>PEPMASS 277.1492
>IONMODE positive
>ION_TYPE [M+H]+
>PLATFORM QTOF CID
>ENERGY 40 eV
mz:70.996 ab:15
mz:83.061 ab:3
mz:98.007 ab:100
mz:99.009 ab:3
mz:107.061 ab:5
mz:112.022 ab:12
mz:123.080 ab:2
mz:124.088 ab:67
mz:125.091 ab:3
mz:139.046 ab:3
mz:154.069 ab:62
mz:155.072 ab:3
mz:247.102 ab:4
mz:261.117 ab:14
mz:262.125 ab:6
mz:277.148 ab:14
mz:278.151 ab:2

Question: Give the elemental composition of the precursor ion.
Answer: C14H21N4S+
Question: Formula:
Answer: C14H20N4S
Question: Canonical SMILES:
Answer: Cc1cc(NCc2csc(C(C)(C)C)n2)nc(C)n1
